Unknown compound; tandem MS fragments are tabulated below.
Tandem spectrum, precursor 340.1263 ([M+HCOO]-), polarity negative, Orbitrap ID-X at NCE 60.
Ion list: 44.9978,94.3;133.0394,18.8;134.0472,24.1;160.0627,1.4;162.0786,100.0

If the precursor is [M+HCOO]-, then M = 340.1263 - 44.9982 = 295.1281 Da.
Accurate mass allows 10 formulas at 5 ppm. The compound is C12H17N5O4 (+0.1 ppm, 7 rings plus double bonds).
Taking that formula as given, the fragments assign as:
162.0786 C7H8N5-, loss of C6H10O6
134.0472 C5H4N5-, loss of C8H14O6; deprotonated adenine
133.0394 C5H3N5-, loss of C8H15O6
For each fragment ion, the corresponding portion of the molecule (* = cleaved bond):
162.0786 *n1cnc2c(NCC)ncnc21
134.0472 *Nc1ncnc2c1ncn2*
133.0394 *Nc1ncnc2c1ncn2*
Which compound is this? n6-ethyladenosine, C12H17N5O4, SMILES C1(CO)OC(n2cnc3c(NCC)ncnc32)C(O)C1O.
